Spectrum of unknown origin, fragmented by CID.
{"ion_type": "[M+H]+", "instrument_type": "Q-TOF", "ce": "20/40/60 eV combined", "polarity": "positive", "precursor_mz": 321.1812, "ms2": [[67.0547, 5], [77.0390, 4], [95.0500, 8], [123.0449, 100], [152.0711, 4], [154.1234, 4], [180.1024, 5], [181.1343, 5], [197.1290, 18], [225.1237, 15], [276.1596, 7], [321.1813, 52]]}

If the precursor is [M+H]+, then M = 321.1812 - 1.0073 = 320.1739 Da.
26 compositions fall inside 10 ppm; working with C17H24N2O4 (+1.0 ppm; RDBE 7).
Fragment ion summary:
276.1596 C16H22NO3+, loss of formamide (or NH3 + CO) (CH3NO)
225.1237 C11H17N2O3+, loss of C6H8O
197.1290 C10H17N2O2+, loss of C7H8O2
123.0449 C7H7O2+, loss of C10H18N2O2
95.0500 C6H7O+, loss of C11H18N2O3
Observed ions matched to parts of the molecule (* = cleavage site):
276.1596 *C1CCC(C2CCN(C(=O)c3occc3CC)CC2)O1
225.1237 *C(=O)N1CCC(C2CCC(C(N)=O)O2)CC1
197.1290 *N1CCC(C2CCC(C(N)=O)O2)CC1
123.0449 *C(=O)c1occc1CC
Taken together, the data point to CCc1ccoc1C(=O)N1CCC(C2CCC(C(N)=O)O2)CC1 (C17H24N2O4).
